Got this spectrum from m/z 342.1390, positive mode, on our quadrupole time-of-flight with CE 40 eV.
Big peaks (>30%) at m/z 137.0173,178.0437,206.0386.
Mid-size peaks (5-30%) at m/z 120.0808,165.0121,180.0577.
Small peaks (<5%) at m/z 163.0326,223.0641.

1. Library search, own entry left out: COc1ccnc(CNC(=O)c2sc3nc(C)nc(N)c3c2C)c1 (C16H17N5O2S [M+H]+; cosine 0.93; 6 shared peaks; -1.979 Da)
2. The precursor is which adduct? [M+H]+
3. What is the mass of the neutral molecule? 341.1310
4. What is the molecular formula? C17H19N5OS
5. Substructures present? amide; pyridine; thiophene; pyrimidine
6. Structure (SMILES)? CCC(NC(=O)c1sc2nc(C)nc(N)c2c1C)c1ccccn1
